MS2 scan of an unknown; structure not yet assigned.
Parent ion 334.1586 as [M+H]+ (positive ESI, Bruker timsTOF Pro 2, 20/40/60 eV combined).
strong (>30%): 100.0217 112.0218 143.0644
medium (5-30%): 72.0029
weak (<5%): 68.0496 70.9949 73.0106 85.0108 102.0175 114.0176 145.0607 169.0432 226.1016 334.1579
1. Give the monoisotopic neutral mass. 333.1511
2. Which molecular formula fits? C17H23N3O2S
3. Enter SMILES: Cc1csc(CN(C)C(=O)NCC(C)Oc2ccccc2C)n1
